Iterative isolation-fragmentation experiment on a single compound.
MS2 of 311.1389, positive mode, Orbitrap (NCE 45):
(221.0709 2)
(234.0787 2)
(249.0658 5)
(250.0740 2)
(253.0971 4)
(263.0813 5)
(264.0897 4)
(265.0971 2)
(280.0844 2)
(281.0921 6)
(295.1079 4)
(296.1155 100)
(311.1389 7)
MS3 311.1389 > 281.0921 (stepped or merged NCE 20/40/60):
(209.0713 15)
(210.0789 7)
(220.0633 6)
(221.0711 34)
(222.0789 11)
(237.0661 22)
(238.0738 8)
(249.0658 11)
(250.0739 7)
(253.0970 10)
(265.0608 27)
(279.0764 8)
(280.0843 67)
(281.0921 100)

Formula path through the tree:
C18H19N2O3+ -(C2H6)-> C16H13N2O3+
What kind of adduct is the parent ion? [M+H]+. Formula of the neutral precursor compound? C18H18N2O3. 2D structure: COc1ccc(-c2ccnc3c(OC)ccc(N)c23)cc1OC.
